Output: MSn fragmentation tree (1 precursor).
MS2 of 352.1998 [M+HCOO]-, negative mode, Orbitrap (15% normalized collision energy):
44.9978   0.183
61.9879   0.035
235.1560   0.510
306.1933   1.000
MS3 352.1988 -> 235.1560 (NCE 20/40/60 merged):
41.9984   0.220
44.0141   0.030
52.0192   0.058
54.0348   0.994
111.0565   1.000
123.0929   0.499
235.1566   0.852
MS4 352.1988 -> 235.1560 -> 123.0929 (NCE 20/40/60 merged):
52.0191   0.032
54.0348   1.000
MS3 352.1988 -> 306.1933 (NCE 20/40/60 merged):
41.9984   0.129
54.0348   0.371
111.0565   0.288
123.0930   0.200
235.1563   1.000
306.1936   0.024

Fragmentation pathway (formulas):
C16H26N5O4- -(C4H7NO3)-> C12H19N4O- -(C5H8N2O)-> C7H11N2-
C16H26N5O4- -(CH2O2)-> C15H24N5O2-
1. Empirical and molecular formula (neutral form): C15H25N5O2
2. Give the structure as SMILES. CCNC(=O)N1CCC(NC(=O)c2cc(C(C)C)nn2C)C1
